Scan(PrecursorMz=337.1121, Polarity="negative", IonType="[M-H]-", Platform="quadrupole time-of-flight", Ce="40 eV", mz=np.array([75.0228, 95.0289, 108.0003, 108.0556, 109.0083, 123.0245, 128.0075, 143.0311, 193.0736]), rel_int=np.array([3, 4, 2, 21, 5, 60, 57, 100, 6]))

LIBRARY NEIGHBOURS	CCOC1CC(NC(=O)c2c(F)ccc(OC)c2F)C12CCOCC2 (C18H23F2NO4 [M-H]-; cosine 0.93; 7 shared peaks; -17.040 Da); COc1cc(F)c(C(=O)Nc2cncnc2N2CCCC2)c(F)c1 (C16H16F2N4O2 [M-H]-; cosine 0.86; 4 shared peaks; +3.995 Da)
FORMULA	C15H16F2N4O3
GROUPS	amide; methoxy; benzene ring; aryl fluoride
SMILES	COc1ccc(F)c(C(=O)NCC2CCC(c3ncn[nH]3)O2)c1F
NAME	2,6-difluoro-3-methoxy-N-{[(2R,5S)-5-(1H-1,2,4-triazol-5-yl)oxolan-2-yl]methyl}benzamide
